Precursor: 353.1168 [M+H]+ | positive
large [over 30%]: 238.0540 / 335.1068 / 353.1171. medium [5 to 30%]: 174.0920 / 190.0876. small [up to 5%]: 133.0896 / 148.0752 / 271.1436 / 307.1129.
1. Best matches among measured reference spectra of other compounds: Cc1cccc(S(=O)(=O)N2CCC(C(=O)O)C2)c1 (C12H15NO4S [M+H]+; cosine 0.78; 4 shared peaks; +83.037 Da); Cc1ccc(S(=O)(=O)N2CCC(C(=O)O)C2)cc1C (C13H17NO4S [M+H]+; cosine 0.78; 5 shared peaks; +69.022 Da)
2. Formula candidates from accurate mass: C10H19F3N2O8 (+0.5 ppm), C16H20N2O5S (+0.7 ppm), C19H17ClN4O (+1.2 ppm), C10H23Cl2FN4O4 (+4.2 ppm), C11H24Cl2F2N4S (+8.1 ppm); 102 CHNOPSFCl formulas within 10 ppm
3. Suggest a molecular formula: C16H20N2O5S
4. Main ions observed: 335.1068 C16H19N2O4S+, 307.1129 C15H19N2O3S+, 238.0540 C11H12NO3S+, 174.0920 C11H12NO+, 148.0752 C9H10NO+
5. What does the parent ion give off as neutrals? H2O (water) to 335.1068; CH2O2 (formic acid (or H2O + CO)) to 307.1129
6. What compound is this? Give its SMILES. C1C(NS(=O)(=O)c2ccc3c(c2)CCCN3C(C)=O)CC1C(=O)O
7. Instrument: Bruker timsTOF Pro 2
8. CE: 20 eV
9. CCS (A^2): 190.4
